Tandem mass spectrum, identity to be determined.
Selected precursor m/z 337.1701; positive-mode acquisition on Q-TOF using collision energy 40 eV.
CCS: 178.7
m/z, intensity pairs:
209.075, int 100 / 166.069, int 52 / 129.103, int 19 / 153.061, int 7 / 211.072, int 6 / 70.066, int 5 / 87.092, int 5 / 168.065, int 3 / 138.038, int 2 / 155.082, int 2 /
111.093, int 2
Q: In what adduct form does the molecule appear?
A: [M+H]+
Q: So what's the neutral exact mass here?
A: 336.1620
Q: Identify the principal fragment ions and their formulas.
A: 209.075 C10H13N2OS+; 166.069 C9H12NS+; 153.061 C8H11NS+; 129.103 C6H13N2O+; 70.066 C4H8N+
Q: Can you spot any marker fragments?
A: 70.066 = pyrrolinium (proline/pyrrolidine immonium)
Q: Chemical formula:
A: C16H24N4O2S
Q: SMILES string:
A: CC(=O)NC1CCN(C(=O)NCCc2nc3c(s2)CCCC3)C1
